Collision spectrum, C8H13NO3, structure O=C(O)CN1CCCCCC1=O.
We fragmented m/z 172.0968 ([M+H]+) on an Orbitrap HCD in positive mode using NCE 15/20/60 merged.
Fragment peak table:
44.050 : 21% <C2H6N+> | 55.054 : 7% <C4H7+> | 56.050 : 6% <C3H6N+> | 69.070 : 6% <C5H9+> | 98.096 : 28% <C6H12N+> | 126.091 : 100% <C7H12NO+> | 154.086 : 29% <C8H12NO2+> | 172.097 : 34% <C8H14NO3+>
